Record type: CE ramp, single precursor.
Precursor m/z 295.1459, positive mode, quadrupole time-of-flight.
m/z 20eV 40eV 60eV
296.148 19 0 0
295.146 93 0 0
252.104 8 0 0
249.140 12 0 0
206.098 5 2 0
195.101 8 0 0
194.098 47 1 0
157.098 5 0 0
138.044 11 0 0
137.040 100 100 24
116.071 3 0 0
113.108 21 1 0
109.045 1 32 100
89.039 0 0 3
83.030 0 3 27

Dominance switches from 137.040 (C8H6FO+) to 109.045 (C7H6F+) across the collision energy range.
{"adduct": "[M+H]+", "fragments": "249.140 C14H18FN2O+; 194.098 C11H13FNO+; 137.040 C8H6FO+; 113.108 C6H13N2+; 109.045 C7H6F+", "formula": "C15H19FN2O3", "smiles": "Cc1cc(C(=O)N2CCCN(CC(=O)O)CC2)ccc1F"}
